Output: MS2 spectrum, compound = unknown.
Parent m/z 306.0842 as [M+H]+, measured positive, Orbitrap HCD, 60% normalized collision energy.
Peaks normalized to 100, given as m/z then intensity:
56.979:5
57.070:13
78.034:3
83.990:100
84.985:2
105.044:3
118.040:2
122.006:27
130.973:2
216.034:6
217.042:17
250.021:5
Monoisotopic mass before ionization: 305.0769
The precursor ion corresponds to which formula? C13H16N5S2+
Neutral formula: C13H15N5S2
Q: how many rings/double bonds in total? 9
Functional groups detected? thioether, pyridine
Tentative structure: CC(C)(C)SCc1nnc2sc(-c3cccnc3)nn12
